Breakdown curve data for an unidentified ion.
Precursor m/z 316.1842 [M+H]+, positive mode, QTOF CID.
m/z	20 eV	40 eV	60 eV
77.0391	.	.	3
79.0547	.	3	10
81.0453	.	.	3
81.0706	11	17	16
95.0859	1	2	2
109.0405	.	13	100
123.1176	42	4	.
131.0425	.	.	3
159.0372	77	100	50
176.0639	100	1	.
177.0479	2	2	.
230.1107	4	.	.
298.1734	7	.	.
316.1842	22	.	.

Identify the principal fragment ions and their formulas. 176.0639 C6H8F2N3O+, 159.0372 C6H5F2N2O+, 123.1176 C9H15+, 81.0706 C6H9+
Which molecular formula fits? C15H23F2N3O2
Inferred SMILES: Cc1cc(C(=O)NC(C(C)C)C2(CO)CCC2)nn1C(F)F
